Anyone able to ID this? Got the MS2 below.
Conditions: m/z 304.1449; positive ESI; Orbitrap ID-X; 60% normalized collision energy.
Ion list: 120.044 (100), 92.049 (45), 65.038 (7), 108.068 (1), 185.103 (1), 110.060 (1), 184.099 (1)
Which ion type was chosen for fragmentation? [M+H]+
Formula: C19H17N3O
Any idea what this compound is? 2-amino-N-(4-anilinophenyl)benzamide
Structure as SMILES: Nc1ccccc1C(=O)Nc1ccc(Nc2ccccc2)cc1
